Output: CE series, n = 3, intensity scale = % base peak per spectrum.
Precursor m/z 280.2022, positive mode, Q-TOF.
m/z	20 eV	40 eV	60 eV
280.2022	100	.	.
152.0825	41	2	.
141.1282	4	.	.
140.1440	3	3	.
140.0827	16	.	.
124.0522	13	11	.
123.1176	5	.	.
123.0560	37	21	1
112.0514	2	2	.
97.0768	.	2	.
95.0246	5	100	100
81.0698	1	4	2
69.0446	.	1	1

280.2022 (C15H26N3O2+) rules the low-energy spectrum, and 95.0246 (C4H3N2O+) rules the high-energy one.
- Which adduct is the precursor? [M+H]+
- Peak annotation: 152.0825 C7H10N3O+, 140.0827 C6H10N3O+, 124.0522 C5H6N3O+, 123.0560 C6H7N2O+, 95.0246 C4H3N2O+
- Neutral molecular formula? C15H25N3O2
- SMILES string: n1ccc(C(=O)NCC2CCOC2C(C)(C)C)n1CC
